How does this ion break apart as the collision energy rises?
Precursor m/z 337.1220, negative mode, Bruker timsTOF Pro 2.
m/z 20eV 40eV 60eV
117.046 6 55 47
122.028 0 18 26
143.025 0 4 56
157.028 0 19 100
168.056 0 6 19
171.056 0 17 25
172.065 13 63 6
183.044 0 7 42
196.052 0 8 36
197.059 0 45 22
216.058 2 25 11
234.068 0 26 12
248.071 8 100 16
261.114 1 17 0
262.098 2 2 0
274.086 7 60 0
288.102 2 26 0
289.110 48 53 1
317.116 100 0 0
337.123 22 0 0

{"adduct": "[M-H]-", "fragments": "317.116 C17H13N6O-, 168.056 C10H6N3-, 117.046 C7H5N2-", "formula": "C17H15FN6O", "smiles": "Cc1ccc(C(=O)Nc2cc(-n3nnnc3C3CC3)ccc2F)cn1"}
